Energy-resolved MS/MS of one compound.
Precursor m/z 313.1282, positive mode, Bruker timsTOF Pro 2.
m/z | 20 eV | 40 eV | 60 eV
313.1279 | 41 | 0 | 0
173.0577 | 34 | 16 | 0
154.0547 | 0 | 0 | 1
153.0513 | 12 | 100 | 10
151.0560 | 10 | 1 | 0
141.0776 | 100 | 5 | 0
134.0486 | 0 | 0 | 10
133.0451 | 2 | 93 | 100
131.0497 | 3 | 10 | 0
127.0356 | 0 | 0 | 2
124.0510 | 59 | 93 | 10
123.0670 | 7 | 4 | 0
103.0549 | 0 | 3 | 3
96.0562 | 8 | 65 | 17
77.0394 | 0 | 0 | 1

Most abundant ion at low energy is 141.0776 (C5H9N4O+); at high energy it is 133.0451 (C9H6F+).
Ionized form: [M+H]+
Formula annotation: C14H15F3N4O
Structure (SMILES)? Cc1n[nH]c(CC(=O)NC(C)c2ccccc2C(F)(F)F)n1
Name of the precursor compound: 2-(3-methyl-1H-1,2,4-triazol-5-yl)-N-{1-[2-(trifluoromethyl)phenyl]ethyl}acetamide
